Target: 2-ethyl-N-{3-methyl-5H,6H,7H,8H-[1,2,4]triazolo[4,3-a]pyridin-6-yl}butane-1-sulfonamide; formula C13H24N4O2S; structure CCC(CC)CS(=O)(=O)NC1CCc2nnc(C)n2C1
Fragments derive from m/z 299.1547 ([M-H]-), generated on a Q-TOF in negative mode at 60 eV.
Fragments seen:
strong (>30%): 63.964 78.973 108.057
medium (5-30%): 64.972 79.981 95.049 96.057 96.059 151.103 155.016 196.040
weak (<5%): 107.048 107.053 119.039 132.058 134.070 134.075 146.061 149.045 181.015
